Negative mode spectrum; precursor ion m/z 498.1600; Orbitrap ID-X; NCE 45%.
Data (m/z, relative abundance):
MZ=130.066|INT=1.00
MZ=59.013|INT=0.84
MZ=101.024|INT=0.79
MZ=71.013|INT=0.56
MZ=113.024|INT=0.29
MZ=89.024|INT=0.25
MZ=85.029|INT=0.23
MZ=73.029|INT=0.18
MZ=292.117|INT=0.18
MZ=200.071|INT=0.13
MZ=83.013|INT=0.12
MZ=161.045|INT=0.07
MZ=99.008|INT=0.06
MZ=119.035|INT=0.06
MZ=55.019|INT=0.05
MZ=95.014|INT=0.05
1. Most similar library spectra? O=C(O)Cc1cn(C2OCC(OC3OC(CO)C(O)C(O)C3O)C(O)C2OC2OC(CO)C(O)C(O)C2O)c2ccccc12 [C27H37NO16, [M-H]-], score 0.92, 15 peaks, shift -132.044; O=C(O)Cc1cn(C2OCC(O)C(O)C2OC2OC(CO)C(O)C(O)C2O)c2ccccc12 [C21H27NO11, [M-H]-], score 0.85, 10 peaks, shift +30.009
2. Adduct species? [M-H]-
3. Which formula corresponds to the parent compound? C22H29NO12
4. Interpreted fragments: 130.066 C9H8N-, 113.024 C5H5O3-, 101.024 C4H5O3-, 71.013 C3H3O2-, 59.013 C2H3O2-
5. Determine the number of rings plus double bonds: 9
6. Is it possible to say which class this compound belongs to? 1-pyranosylindoles
7. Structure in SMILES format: O=C(O)Cc1cn(C2OC(CO)C(O)C(O)C2OC2OC(CO)C(O)C(O)C2O)c2ccccc12
